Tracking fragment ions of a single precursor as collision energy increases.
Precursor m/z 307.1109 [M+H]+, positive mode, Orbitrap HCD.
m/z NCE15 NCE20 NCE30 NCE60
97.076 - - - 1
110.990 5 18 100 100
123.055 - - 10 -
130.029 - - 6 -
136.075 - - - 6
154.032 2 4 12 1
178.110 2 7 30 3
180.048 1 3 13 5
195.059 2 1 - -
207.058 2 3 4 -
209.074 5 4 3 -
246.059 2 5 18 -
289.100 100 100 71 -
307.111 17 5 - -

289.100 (C15H17N2O2S+) rules the low-energy spectrum, and 110.990 (C5H3OS+) rules the high-energy one.
Q: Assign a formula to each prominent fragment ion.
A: 289.100 C15H17N2O2S+; 246.059 C13H12NO2S+; 180.048 C9H10NOS+; 178.110 C10H14N2O+; 154.032 C7H8NOS+; 123.055 C6H7N2O+; 110.990 C5H3OS+
Q: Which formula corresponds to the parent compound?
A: C15H18N2O3S
Q: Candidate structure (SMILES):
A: O=C(c1cccs1)N1CCN(CC(O)c2ccco2)CC1
